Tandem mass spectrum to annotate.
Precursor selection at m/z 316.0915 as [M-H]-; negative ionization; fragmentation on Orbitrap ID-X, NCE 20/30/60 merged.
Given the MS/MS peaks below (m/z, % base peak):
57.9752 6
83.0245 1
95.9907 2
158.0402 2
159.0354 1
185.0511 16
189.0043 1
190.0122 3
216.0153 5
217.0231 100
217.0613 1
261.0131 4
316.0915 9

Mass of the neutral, [M-H]- basis: 316.0915 + 1.0073 = 317.0988 Da
27 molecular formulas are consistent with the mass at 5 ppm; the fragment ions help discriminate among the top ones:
C9H13F2N9S +1.6 ppm, 97%
C11H19N5O2S2 +2.4 ppm, 97%
C16H16FN3OS -3.3 ppm, 97%
C9H21FN3O4PS +4.2 ppm, 94%
Fragment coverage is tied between C16H16FN3OS and C9H13F2N9S; the assignment is C16H16FN3OS (-3.3 ppm, RDBE 10).
Can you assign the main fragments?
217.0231 C11H6FN2S-, loss of C5H9NO
216.0153 C11H5FN2S-, loss of C5H10NO
Proposed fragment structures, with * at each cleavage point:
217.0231 *c1csc2nc(-c3ccc(F)cc3)cn12
216.0153 *c1csc2nc(-c3ccc(F)cc3)cn12
With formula C16H16FN3OS, the structure that explains the spectrum is CC(C)(C)NC(=O)c1csc2nc(-c3ccc(F)cc3)cn12.
